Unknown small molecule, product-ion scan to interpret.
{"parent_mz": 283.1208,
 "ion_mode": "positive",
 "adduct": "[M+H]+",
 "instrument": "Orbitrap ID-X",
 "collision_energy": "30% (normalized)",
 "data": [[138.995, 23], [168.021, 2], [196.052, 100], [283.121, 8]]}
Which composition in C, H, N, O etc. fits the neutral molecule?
C14H19ClN2O2
Translate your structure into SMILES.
O=C(NCCCN1CCOCC1)c1ccc(Cl)cc1
What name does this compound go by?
Eprobemide
